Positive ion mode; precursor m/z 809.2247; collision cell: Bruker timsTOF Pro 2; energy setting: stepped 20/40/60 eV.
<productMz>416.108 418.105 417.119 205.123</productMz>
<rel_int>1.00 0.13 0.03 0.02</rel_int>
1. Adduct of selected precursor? [2M+Na]+
2. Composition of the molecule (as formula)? C18H23N3O3S2
